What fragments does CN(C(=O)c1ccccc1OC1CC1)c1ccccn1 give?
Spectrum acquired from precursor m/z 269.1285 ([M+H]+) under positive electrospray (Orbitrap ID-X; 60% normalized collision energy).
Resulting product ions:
peaks = [(77.038, 21), (79.054, 23), (91.054, 38), (95.049, 44), (96.044, 10), (103.054, 16), (105.033, 54), (105.070, 94), (107.060, 10), (115.054, 100), (119.060, 17), (133.028, 44), (133.065, 21), (149.107, 18), (161.060, 8)]
